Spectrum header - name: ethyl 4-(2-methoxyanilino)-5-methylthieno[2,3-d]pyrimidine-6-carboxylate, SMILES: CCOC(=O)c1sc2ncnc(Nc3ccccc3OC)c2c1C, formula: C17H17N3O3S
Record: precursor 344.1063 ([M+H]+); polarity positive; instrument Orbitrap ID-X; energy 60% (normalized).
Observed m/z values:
strong (>30%): 284.049
medium (5-30%): 240.059 256.054 257.062 316.075
weak (<5%): 108.044 123.068 224.082 274.040 285.033 300.044 312.079
